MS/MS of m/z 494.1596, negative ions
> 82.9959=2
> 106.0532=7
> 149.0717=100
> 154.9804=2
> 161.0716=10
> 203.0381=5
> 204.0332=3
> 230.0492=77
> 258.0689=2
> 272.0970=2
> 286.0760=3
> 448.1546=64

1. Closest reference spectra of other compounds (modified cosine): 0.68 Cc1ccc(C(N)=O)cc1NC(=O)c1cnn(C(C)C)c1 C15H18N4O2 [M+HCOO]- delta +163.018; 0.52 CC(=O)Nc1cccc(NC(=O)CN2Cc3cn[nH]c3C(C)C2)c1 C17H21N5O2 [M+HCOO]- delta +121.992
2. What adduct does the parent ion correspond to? [M+HCOO]-
3. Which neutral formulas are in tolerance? C16H25ClF5N5O2 (-0.7 ppm), C19H25Cl2N9 (+0.9 ppm), C24H24ClN5O2 (-1.0 ppm), C16H27F4N3O5S (+1.4 ppm); 100 CHNOPSFCl formulas within 5 ppm
4. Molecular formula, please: C24H24ClN5O2
5. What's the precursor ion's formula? C25H25ClN5O4-
6. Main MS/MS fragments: 448.1546 C24H23ClN5O2-, 230.0492 C12H9ClN3-, 203.0381 C11H8ClN2-, 161.0716 C9H9N2O-, 149.0717 C8H9N2O-, 106.0532 C6H6N2-
7. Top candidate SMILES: CC(=O)Nc1ccc(NC(=O)C2CCCN(c3ccc(-c4ccc(Cl)cc4)nn3)C2)cc1
8. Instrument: Orbitrap ID-X
9. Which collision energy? NCE 15/20/60 merged
